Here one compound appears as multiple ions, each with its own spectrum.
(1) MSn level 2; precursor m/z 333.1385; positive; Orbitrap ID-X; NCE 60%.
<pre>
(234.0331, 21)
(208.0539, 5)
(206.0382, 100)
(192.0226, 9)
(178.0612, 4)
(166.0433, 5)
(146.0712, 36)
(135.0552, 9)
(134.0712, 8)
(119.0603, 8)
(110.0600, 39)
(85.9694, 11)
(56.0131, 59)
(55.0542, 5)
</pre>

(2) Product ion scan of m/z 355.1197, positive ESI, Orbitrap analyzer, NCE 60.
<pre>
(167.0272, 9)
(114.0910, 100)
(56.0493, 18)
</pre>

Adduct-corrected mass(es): 332.1312 from 333.1385 as [M+H]+; 332.1305 from 355.1197 as [M+Na]+.
Q: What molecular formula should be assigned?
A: C16H20N4O2S
Q: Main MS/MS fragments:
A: from the [M+H]+ precursor, 234.0331 C10H8N3O2S+, 206.0382 C9H8N3OS+, 110.0600 C6H8NO+, 85.9694 C2NOS+, 56.0131 C2H2NO+
Q: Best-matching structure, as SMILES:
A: Cc1cccn2c(=O)nc(SCC(=O)NC3CCCCC3)nc12
